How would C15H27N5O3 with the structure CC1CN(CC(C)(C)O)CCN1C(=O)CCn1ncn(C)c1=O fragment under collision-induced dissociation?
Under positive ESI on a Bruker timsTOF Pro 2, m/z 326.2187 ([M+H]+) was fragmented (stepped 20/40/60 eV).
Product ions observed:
masses = { 98.0607, 100.0511, 112.0512, 112.1128, 138.0923, 154.0621, 155.1554, 173.1657, 209.1656, 227.1757, 308.2089, 326.2189 };
heights = { 0.02, 0.54, 0.21, 0.04, 0.07, 0.36, 0.19, 0.04, 0.08, 0.03, 0.61, 1.00 };
label = ["C5H8NO+", "C3H6N3O+", "C4H6N3O+", "C7H14N+", "C8H12NO+", "C6H8N3O2+", "C9H19N2+", "C9H21N2O+", "C12H21N2O+", "C12H23N2O2+", "C15H26N5O2+", "C15H28N5O3+"]
